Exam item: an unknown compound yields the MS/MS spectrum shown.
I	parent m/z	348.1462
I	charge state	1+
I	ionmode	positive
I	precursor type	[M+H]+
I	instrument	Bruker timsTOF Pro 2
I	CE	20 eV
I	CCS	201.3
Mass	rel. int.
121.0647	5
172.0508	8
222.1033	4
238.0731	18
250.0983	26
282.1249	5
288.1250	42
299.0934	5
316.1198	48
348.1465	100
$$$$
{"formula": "C19H17N5O2", "smiles": "COC(C(=O)Nc1ccc(-n2cc(C#N)c(N)n2)cc1)c1ccccc1"}
